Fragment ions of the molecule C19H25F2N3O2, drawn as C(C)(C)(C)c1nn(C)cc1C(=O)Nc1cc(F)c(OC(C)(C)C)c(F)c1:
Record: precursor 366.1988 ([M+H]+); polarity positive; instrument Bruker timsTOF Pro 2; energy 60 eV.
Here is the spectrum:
Product m/z;I;Annotation
82.029;20;
83.061;14;C4H7N2+
109.040;100;C5H5N2O+
144.026;28;C6H4F2NO+
149.072;15;
165.103;22;C9H13N2O+
168.026;13;
196.021;15;
CCS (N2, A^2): 195.8
